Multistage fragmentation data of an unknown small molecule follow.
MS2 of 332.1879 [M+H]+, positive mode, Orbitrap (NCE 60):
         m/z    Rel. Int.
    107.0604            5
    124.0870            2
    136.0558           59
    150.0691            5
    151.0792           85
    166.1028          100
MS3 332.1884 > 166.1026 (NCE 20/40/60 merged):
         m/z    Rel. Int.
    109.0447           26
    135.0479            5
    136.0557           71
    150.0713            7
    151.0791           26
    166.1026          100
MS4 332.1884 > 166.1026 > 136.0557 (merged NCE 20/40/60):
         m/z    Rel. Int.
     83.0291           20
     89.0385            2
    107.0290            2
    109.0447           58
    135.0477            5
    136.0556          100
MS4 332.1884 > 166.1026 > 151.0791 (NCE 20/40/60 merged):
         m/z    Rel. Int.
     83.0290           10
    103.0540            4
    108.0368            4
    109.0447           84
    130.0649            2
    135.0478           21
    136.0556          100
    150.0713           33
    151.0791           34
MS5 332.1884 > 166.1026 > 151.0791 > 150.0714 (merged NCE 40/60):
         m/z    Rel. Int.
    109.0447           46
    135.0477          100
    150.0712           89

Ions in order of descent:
C17H23FN5O+ -(C7H10N4O)-> C10H13FN+ -(C2H6)-> C8H7FN+
C17H23FN5O+ -(C7H10N4O)-> C10H13FN+ -(CH3)-> C9H10FN+ -(H)-> C9H9FN+
{"formula": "C17H22FN5O", "smiles": "Cc1nccc(CNC(=O)NC(C)c2cc(F)ccc2N(C)C)n1"}
